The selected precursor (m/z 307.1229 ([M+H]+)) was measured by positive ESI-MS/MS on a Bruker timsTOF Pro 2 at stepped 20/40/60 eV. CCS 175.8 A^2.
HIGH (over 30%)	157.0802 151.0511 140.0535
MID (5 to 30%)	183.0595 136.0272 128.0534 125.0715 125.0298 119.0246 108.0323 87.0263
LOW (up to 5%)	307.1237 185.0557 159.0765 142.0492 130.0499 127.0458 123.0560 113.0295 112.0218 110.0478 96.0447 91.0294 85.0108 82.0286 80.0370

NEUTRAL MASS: 306.1150
FORMULA: C14H18N4O2S
GROUPS: methoxy, urea, pyridine, thiazole
NAME: 3-[2-(5-ethyl-1,3-thiazol-2-yl)ethyl]-1-(6-methoxypyridin-3-yl)urea
SMILES: CCc1cnc(CCNC(=O)Nc2ccc(OC)nc2)s1
